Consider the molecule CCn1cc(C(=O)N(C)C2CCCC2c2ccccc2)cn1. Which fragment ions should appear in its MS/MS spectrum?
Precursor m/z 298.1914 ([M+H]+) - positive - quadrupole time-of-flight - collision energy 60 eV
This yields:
strong (>30%): 91.054 [C7H7+] 95.024 [C4H3N2O+]
medium (5-30%): 69.045 [C3H5N2+] 123.056 [C6H7N2O+]
weak (<5%): 65.039 [C5H5+] 97.076 [C5H9N2+]
